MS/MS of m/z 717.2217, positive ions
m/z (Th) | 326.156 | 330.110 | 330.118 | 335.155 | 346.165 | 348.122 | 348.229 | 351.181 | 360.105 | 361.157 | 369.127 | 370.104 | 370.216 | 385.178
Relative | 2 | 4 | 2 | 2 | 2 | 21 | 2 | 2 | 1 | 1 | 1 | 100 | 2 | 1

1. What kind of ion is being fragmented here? [2M+Na]+
2. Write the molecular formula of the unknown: C16H17F4NO3
3. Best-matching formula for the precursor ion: C32H34F8N2NaO6+
4. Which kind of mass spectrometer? Bruker timsTOF Pro 2
5. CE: stepped 20/40/60 eV
